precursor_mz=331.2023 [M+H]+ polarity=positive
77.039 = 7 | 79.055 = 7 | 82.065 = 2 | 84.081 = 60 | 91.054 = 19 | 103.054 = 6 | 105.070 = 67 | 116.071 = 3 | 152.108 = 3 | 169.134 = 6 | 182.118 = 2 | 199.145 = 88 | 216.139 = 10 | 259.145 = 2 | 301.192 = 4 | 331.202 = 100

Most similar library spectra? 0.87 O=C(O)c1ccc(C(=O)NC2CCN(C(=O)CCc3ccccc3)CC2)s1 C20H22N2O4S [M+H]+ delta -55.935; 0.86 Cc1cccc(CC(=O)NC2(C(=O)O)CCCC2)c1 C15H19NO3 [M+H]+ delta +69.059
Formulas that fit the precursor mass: C14H29F3N2OS (-0.7 ppm), C19H26N2O3 (+2.1 ppm), C17H28F2N2S (+2.7 ppm), C15H30F3O2P (+4.5 ppm), C17H25F3N2O (+9.5 ppm); 25 CHNOPSFCl formulas within 10 ppm
Predicted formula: C19H26N2O3
Anything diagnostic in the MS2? 91.054 = benzyl/tropylium, 84.081 = tetrahydropyridinium (piperidine type), 77.039 = phenyl
Any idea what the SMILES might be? O=C(CCc1ccccc1)N1CCC(NC(=O)C2(C)COC2)CC1
MS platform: Bruker timsTOF Pro 2
Energy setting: 20/40/60 eV combined
Collision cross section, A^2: 182.7
